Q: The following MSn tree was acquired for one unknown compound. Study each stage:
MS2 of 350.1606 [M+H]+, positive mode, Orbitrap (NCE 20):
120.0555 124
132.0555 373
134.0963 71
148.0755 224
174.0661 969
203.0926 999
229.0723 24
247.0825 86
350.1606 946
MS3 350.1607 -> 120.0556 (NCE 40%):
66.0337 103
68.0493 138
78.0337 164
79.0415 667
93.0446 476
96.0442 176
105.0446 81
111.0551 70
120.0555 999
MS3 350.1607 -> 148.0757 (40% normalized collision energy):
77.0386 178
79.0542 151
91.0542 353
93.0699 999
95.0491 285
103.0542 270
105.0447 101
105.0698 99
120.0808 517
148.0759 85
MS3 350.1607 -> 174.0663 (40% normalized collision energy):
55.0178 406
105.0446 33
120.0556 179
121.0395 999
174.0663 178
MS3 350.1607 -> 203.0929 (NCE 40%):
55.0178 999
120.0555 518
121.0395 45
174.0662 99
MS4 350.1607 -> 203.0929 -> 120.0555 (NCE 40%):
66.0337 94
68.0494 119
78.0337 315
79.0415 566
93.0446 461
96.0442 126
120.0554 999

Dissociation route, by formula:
C19H20N5O2+ -(C13H14N2O2)-> C6H6N3+
C19H20N5O2+ -(C10H10N4O)-> C9H10NO+
C19H20N5O2+ -(C10H12N2O)-> C9H8N3O+
C19H20N5O2+ -(C9H9NO)-> C10H11N4O+ -(C4H5NO)-> C6H6N3+
- Based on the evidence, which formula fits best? C19H19N5O2
- Enter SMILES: Cc1ccc(NC(=O)N2CC(c3nc(-c4cccnc4)no3)C2)cc1C
